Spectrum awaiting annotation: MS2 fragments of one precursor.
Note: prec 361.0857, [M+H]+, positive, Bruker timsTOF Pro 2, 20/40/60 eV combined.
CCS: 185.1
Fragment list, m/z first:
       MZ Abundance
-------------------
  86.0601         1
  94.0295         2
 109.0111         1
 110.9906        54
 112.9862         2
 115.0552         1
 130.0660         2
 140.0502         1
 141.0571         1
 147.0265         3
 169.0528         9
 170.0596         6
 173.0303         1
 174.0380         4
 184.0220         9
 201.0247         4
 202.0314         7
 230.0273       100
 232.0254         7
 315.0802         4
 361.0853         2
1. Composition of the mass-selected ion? C17H17N2O5S+
2. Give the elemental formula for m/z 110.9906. C5H3OS+
3. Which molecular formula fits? C17H16N2O5S
4. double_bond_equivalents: 11
5. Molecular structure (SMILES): s1cccc1C(=O)Nc1cccc(C(=O)N2CCOCC2C(=O)O)c1
